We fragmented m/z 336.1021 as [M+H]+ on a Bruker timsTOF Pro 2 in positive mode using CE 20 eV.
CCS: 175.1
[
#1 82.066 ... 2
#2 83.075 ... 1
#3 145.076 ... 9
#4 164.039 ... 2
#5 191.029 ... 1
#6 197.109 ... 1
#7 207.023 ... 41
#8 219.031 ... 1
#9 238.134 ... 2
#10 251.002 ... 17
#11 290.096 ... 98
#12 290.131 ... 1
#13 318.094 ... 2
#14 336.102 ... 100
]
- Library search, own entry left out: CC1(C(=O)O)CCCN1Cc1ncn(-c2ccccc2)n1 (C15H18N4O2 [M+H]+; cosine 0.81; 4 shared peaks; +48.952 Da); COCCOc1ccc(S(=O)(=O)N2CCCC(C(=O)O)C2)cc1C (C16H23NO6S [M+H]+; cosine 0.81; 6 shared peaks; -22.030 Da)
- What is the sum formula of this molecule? C15H17N3O4S
- Annotate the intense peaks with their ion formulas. 290.096 C14H16N3O2S+; 207.023 C9H7N2O2S+; 145.076 C9H9N2+
- Please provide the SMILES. N1(S(=O)(=O)c2cnn(-c3ccccc3)c2)CCC(C)(C(=O)O)C1
- Name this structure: 3-methyl-1-[(1-phenyl-1H-pyrazol-4-yl)sulfonyl]pyrrolidine-3-carboxylic acid
